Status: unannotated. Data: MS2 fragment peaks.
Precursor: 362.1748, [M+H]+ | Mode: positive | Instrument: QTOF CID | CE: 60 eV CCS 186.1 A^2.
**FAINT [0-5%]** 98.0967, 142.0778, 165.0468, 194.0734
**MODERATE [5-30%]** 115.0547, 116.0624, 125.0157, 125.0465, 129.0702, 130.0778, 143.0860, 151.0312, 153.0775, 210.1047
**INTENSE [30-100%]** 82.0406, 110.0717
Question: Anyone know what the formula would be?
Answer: C18H24ClN5O
Question: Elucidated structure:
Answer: CCn1ncnc1CNC(=O)N1CCC(C)(c2cccc(Cl)c2)CC1
